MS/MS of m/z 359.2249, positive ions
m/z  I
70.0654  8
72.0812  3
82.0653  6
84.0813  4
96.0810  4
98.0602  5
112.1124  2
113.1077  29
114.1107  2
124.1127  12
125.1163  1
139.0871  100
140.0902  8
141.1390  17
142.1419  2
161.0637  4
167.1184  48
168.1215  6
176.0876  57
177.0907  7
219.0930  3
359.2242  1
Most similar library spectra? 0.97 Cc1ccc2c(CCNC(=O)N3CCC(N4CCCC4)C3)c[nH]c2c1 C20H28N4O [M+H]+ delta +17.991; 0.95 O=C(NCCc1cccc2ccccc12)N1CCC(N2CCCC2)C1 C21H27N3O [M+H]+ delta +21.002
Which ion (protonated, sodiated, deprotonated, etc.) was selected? [M+H]+
Based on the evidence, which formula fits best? C20H27FN4O
Deduce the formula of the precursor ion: C20H28FN4O+
Label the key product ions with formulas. 176.0876 C11H11FN+, 167.1184 C9H15N2O+, 141.1390 C8H17N2+, 139.0871 C7H11N2O+, 113.1077 C6H13N2+
Motif-indicating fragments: 70.0654 = pyrrolinium (proline/pyrrolidine immonium)
Structure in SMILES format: c1c(CCNC(=O)N2CCC(N3CCCC3)C2)c2ccc(F)cc2n1C
MS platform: Bruker timsTOF Pro 2
Collision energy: 40 eV
Collision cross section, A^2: 174.3
